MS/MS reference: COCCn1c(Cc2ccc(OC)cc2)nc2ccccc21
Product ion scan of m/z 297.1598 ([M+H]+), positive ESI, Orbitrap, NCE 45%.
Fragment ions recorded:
strong (>30%): 297.1596 [C18H21N2O2+] 131.0602 [C8H7N2+] 59.0491 [C3H7O+] 239.1177 [C15H15N2O+] 145.0759 [C9H9N2+] 189.1021 [C11H13N2O+]
medium (5-30%): 121.0647 [C8H9O+] 159.0915 [C10H11N2+] 118.0650 157.0759 [C10H9N2+] 282.1364 [C17H18N2O2+] 265.1333 [C17H17N2O+]
